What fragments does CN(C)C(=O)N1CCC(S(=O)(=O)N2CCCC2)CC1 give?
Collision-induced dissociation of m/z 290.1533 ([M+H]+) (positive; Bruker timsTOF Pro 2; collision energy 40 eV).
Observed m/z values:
67.0552 <0.11> <C5H7+>, 72.0454 <1.00> <C3H6NO+>, 98.0605 <0.12> <C5H8NO+>, 101.0720 <0.06> <C4H9N2O+>, 110.0607 <0.32> <C6H8NO+>, 134.0277 <0.03> <C4H8NO2S+>,
155.1184 <0.03> <C8H15N2O+>
